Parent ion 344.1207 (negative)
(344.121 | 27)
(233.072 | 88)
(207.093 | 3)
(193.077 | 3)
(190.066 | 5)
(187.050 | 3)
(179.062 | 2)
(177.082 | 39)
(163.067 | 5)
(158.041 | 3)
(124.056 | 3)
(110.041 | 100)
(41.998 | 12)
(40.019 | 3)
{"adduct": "[M-H]-", "candidate_formulas": "C18H17F2N3O2 (-2.6 ppm), C10H25Cl2N7S (+3.1 ppm), C14H29Cl2NO2S (-4.7 ppm); 34 CHNOPSFCl formulas within 5 ppm", "formula": "C18H17F2N3O2", "fragments": "177.082 C10H10FN2-; 110.041 C6H5FN-; 41.998 CNO-", "diagnostic_ions": "41.998 = cyanate", "smiles": "Cc1cc(N2CCC(NC(=O)Nc3ccc(F)cc3)C2=O)ccc1F", "name": "3-[1-(4-FLUORO-3-METHYLPHENYL)-2-OXOPYRROLIDIN-3-YL]-1-(4-FLUOROPHENYL)UREA", "instrument": "Orbitrap ID-X", "collision_energy": "NCE 30"}
